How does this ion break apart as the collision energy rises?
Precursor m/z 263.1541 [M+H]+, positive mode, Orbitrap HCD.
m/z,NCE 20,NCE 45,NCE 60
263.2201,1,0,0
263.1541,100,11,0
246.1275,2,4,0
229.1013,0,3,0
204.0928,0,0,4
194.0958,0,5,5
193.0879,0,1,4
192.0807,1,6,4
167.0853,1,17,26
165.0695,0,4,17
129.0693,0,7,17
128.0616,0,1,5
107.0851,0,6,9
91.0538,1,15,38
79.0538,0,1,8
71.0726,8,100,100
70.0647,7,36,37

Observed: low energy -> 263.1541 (C18H19N2+) base peak; high energy -> 71.0726 (C4H9N+) base peak.
fragments	167.0853 C13H11+; 165.0695 C13H9+; 71.0726 C4H9N+; 70.0647 C4H8N+
formula	C18H18N2
smiles	N#CC(c1ccccc1)(c1ccccc1)C1CCNC1
